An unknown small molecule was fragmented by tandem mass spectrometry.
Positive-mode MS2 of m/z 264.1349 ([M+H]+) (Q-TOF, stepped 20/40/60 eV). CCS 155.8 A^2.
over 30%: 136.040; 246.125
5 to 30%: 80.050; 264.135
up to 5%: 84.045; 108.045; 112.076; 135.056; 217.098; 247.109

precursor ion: C13H18N3O3+
neutral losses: H2O (water) to 246.125
formula: C13H17N3O3
groups: amide; lactam; phenol; pyridine
name: 2-hydroxy-4-methyl-N-(7-oxoazepan-4-yl)pyridine-3-carboxamide
smiles: Cc1ccnc(O)c1C(=O)NC1CCNC(=O)CC1
